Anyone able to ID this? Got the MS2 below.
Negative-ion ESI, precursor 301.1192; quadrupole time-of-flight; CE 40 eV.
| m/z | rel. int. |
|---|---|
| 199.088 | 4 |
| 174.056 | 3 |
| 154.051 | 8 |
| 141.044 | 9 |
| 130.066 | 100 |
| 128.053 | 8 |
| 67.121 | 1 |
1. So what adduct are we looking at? [M-H]-
2. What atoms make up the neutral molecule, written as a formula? C16H18N2O4
3. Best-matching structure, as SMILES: Cn1cc(C(=O)N2CCOCC2CC(=O)O)c2ccccc21
